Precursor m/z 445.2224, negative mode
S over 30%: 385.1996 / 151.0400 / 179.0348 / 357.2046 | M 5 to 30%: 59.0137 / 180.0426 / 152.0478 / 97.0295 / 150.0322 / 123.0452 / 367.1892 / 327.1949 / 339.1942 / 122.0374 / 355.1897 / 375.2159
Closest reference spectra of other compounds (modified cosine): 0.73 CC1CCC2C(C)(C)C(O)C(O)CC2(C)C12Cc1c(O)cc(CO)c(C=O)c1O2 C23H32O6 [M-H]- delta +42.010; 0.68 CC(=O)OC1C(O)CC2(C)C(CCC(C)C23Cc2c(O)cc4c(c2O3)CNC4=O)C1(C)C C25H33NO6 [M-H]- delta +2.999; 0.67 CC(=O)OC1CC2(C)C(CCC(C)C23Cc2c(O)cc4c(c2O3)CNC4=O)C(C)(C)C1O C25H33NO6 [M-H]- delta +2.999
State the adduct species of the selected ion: [M-H]-
Which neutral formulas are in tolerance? C20H41Cl2FN2OS (-0.9 ppm), C26H35FO3S (+1.3 ppm), C25H34O7 (-1.7 ppm), C18H34N6O5S (-3.3 ppm), C25H38Cl2F2 (-4.9 ppm); 72 CHNOPSFCl formulas within 5 ppm
Assigned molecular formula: C25H34O7
Q: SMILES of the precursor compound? CC(=O)OC1C(O)CC2(C)C(CCC(C)C23Cc2c(O)cc(CO)c(C=O)c2O3)C1(C)C
Where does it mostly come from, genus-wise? Stachybotrys
MS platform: Orbitrap ID-X
Which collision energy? NCE 60
